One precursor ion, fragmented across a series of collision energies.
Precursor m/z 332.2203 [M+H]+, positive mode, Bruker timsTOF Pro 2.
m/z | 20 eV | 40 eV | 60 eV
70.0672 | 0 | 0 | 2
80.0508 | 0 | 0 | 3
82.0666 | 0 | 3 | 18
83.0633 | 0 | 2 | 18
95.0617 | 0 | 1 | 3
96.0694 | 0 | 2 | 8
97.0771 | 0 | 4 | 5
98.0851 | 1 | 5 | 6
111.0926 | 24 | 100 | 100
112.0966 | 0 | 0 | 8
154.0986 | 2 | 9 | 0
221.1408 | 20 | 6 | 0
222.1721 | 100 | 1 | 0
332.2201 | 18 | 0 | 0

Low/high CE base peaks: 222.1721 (C11H20N5+) / 111.0926 (C6H11N2+).
Annotated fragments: 222.1721 C11H20N5+; 221.1408 C11H17N4O+; 111.0926 C6H11N2+; 82.0666 C5H8N+
What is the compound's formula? C16H25N7O
SMILES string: CCn1c(C)nnc1CN1CCN(C)C(c2nc(C3CC3)no2)C1
